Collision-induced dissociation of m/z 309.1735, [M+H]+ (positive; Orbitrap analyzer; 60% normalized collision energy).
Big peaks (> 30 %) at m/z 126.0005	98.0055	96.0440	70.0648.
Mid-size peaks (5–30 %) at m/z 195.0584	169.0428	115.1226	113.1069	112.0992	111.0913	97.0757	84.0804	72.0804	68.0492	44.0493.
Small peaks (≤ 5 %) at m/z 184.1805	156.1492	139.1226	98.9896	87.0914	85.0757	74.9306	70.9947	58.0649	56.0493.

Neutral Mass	308.1671
Precursor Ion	C15H25N4OS+
Formula	C15H24N4OS
Groups	amide, tertiary amine, piperazine, pyrrolidine, thiazole
Smiles	CCN1CCN(C2CCN(C(=O)Cc3cncs3)C2)CC1
